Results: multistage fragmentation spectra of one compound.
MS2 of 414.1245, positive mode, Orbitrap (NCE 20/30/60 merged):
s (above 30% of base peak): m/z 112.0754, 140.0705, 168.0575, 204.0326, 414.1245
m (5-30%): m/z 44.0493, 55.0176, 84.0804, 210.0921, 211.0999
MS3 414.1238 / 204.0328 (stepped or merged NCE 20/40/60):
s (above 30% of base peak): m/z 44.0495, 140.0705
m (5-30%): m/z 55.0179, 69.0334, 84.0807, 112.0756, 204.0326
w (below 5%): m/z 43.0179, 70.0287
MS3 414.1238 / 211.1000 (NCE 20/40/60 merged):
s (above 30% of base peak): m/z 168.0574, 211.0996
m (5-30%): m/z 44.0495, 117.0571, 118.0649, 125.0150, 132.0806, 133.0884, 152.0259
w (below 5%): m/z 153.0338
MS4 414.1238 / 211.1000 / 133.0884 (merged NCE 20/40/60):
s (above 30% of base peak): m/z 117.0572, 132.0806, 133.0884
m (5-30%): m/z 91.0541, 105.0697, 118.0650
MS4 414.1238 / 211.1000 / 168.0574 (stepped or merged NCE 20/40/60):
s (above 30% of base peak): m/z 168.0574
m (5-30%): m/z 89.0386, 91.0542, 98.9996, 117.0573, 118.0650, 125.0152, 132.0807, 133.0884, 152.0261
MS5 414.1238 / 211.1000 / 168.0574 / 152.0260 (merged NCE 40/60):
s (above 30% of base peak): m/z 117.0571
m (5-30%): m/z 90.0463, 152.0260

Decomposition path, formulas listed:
C18H25ClN3O4S+, minus C11H15ClN2 gives C7H10NO4S+
Question: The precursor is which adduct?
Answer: [M+H]+
Question: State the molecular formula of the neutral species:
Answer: C18H24ClN3O4S
Question: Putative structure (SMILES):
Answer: Cc1ccc(Cl)cc1N1CCN(S(=O)(=O)CCN2C(=O)CCCC2=O)CC1
